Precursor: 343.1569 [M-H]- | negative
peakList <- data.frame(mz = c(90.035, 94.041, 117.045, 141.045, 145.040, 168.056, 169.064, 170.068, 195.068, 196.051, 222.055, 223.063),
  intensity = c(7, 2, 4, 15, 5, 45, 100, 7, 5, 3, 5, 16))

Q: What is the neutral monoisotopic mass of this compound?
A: 344.1637
Q: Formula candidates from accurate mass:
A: C21H20N4O (+1.4 ppm), C14H25N4O4P (+8.2 ppm), C13H27ClF2N4S (+8.4 ppm); 52 CHNOPSFCl formulas within 10 ppm
Q: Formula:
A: C21H20N4O
Q: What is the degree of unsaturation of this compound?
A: 14
Q: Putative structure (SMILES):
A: C1(C)CN(C(=O)c2cccc(Nc3cnccn3)c2)C1c1ccccc1
Q: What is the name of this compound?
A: N-[3-(3-methyl-2-phenylazetidine-1-carbonyl)phenyl]pyrazin-2-amine
Q: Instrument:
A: Bruker timsTOF Pro 2
Q: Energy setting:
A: 60 eV
Q: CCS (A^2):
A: 185.9
